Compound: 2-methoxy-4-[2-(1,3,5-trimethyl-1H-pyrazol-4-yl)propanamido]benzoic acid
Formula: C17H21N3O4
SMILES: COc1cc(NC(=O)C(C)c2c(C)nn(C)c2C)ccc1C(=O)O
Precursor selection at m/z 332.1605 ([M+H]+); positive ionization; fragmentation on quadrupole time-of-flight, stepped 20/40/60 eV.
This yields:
s (30-100%): 137.108 [C8H13N2+], 314.151 [C17H20N3O3+], 332.161 [C17H22N3O4+] | m (5-30%): 150.056 [C8H8NO2+] | w (0-5%): 80.050 [C5H6N+], 82.066, 122.084 [C7H10N2+], 123.092 [C7H11N2+], 151.053
